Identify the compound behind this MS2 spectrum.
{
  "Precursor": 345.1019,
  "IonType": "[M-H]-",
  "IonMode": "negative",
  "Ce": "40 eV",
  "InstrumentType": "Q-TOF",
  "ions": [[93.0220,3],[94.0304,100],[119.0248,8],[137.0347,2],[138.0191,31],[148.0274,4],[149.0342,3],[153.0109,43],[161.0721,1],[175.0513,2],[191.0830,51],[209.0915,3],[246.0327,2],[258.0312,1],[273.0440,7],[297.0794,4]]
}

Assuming [M-H]-, subtracting the adduct gives 345.1019 + 1.0073 = 346.1092 Da for the neutral.
Note: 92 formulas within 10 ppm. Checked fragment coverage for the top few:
C13H16F2N4O5 +0.9 ppm, 100%
C18H19ClN2O3 +2.2 ppm, 100%
C16H18N4O3S -2.3 ppm, 100%
The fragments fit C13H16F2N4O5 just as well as C18H19ClN2O3, but the true formula is C18H19ClN2O3 (+2.2 ppm, RDBE 10).
Can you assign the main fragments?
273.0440 C14H10ClN2O2-, loss of C4H8O
191.0830 C10H11N2O2-, loss of C8H7ClO
153.0109 C8H6ClO-, loss of C10H12N2O2
119.0248 C6H3N2O-, loss of C12H15ClO2
94.0304 C5H4NO-, loss of C13H14ClNO2
Substructures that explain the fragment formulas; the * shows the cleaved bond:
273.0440 *C(CN(*)C(=O)c1cc(O)ccn1)c1cccc(Cl)c1
94.0304 *c1cc(O)ccn1
Verdict: c1cc(O)cc(C(=O)N2CC(c3cccc(Cl)c3)OCC2(C)C)n1 (formula C18H19ClN2O3).
